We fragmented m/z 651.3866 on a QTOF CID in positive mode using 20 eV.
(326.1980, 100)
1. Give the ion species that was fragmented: [2M+H]+
2. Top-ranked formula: C18H23N5O
3. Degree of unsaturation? 10
